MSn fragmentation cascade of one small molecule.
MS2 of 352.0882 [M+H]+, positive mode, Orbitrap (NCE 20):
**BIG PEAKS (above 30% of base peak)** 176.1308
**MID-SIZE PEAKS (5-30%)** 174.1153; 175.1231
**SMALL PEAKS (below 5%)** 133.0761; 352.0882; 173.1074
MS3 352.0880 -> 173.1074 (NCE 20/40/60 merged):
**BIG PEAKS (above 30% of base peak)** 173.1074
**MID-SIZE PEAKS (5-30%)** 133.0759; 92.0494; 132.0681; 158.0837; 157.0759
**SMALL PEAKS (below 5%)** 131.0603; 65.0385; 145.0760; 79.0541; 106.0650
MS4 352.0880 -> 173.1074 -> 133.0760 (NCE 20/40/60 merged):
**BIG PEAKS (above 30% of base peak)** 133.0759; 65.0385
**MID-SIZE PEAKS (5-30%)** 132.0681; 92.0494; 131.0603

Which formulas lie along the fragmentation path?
C16H19ClN3O2S+ -(C5H6ClNO2S)-> C11H13N2+ -(C3H4)-> C8H9N2+
{"formula": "C16H18ClN3O2S", "smiles": "O=S(=O)(c1cncc(Cl)c1)N1CC(C)CN(C)c2ccccc21"}
